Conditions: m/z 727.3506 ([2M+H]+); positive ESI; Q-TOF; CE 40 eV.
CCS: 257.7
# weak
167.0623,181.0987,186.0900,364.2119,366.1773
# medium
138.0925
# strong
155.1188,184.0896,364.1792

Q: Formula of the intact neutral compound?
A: C19H26ClN3O2
Q: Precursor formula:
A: C38H53Cl2N6O4+
Q: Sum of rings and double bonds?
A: 8
Q: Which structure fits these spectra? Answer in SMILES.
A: Cc1noc(C)c1CC(C)NC(=O)NCC(C)(C)c1cccc(Cl)c1
